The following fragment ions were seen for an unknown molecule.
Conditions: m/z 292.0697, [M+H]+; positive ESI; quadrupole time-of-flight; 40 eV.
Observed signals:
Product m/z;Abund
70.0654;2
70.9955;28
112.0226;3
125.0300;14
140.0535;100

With [M+H]+ as the ion type, we get M = 292.0697 - 1.0073 = 291.0624.
10 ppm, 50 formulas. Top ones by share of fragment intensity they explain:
C11H18ClN3S2 -2.2 ppm, 100%
C11H9F4N3O2 -2.3 ppm, 100%
C13H19Cl2NS +3.1 ppm, 100%
C12H13N5S2 +4.1 ppm, 100%
C8H13N5O5S -4.5 ppm, 100%
Rather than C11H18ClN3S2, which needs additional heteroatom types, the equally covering C12H13N5S2 is selected (+4.1 ppm, RDBE 9).
Formulas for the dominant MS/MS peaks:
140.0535 C7H10NS+, loss of C5H4N4S
125.0300 C6H7NS+, loss of C6H7N4S
The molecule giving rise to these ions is CCCc1nc(CSc2ncc(C#N)c(N)n2)cs1 (C12H13N5S2).
